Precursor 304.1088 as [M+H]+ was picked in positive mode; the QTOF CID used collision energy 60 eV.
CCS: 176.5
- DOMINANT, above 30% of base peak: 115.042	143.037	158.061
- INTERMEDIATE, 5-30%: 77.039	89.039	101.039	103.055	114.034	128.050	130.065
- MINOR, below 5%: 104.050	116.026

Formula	C18H13N3O2
Smiles	COc1ccc2nc(C(=O)Nc3ccc(C#N)cc3)ccc2c1
